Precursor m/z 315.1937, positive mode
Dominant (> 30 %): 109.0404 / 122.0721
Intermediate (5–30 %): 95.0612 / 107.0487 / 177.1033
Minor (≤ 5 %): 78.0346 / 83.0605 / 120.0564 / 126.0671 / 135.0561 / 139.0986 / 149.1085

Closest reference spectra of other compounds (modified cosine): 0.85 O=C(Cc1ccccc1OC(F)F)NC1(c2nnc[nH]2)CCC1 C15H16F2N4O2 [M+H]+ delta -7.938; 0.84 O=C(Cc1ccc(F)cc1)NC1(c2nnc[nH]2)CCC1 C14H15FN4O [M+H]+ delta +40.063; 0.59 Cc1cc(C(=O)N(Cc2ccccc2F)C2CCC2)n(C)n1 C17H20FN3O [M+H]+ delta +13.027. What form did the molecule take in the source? [M+H]+. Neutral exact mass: 314.1855. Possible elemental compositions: C14H27N4O2P (-2.4 ppm), C16H22N6O (+2.9 ppm), C16H30N2S2 (+4.4 ppm), C15H26N2O5 (+7.2 ppm), C13H28F2N2O2S (+7.9 ppm); 23 CHNOPSFCl formulas within 10 ppm. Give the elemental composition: C16H22N6O. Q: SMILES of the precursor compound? Cc1cc(C(=O)NC2(c3nnc[nH]3)CCC2)nn1C(C)C1CC1. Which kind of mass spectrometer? Bruker timsTOF Pro 2. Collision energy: 40 eV. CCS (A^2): 179.8.
